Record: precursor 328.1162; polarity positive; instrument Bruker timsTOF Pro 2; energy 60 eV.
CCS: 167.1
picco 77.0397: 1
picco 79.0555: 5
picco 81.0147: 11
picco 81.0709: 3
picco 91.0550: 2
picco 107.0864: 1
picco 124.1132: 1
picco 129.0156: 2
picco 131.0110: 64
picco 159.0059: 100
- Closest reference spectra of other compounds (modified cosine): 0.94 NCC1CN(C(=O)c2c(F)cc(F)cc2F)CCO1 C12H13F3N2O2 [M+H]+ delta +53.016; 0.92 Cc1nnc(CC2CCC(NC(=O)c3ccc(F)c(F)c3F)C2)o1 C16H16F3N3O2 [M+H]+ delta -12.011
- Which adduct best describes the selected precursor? [M+H]+
- Provide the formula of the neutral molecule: C16H16F3NO3
- What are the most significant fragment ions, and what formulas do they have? 159.0059 C7H2F3O+, 131.0110 C6H2F3+
- How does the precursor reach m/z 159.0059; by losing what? C9H15NO2
- Functional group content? carboxylic acid; amide; benzene ring; pyrrolidine; aryl fluoride
- Top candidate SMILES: c1(F)c(C(=O)N2C(C(=O)O)CC3CCCCC32)ccc(F)c1F
- Name: 1-(2,3,4-trifluorobenzoyl)-octahydro-1H-indole-2-carboxylic acid
